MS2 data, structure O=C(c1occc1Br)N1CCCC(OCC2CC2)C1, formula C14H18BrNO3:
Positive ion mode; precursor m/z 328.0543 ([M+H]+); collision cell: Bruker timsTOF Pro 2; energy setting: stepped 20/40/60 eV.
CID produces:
-----
116.934 | 9 (C3H2Br+)
128.934 | 2 (C4H2Br+)
144.929 | 3 (C4H2BrO+)
172.924 | 100 (C5H2BrO2+)
255.997 | 25 (C10H11BrNO2+)
274.008 | 58 (C10H13BrNO3+)
328.055 | 8 (C14H19BrNO3+)
-----
